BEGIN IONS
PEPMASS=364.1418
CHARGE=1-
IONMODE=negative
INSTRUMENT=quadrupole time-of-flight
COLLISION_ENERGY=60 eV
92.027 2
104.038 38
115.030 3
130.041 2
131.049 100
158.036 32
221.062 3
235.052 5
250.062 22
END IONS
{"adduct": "[M-H]-", "formula": "C19H19N5O3", "smiles": "O=C(Nc1cccc(-n2cnnn2)c1)c1ccc(OCC2CCCO2)cc1"}
